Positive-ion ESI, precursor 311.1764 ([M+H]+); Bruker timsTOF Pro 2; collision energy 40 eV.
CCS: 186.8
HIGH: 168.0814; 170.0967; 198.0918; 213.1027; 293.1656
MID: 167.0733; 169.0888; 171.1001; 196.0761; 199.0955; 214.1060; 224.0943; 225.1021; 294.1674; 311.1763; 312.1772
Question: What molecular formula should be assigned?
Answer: C19H22N2O2
Question: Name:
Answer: N-[(1S,2S)-2-hydroxycyclohexyl]-5-(3-methylphenyl)pyridine-3-carboxamide
Question: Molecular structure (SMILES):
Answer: O=C(NC1CCCCC1O)c1cncc(-c2cccc(C)c2)c1
